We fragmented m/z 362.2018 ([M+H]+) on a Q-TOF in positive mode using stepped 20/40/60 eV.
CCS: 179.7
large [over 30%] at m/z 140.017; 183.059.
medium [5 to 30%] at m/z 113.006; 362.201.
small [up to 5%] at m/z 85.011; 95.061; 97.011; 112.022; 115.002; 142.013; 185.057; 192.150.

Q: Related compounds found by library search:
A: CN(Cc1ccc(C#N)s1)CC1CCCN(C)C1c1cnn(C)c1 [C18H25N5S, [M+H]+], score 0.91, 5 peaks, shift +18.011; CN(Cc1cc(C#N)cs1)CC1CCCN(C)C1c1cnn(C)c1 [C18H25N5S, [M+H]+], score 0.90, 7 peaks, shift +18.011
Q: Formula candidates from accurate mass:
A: C18H27N5OS (+2.5 ppm), C17H31NO5S (+6.2 ppm), C19H28N3O2P (+7.2 ppm); 36 CHNOPSFCl formulas within 10 ppm
Q: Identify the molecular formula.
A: C18H27N5OS
Q: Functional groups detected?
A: amide, tertiary amine, piperidine, thiophene, pyrazole
Q: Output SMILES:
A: CN(Cc1cc(C(N)=O)cs1)CC1CCCN(C)C1c1cnn(C)c1
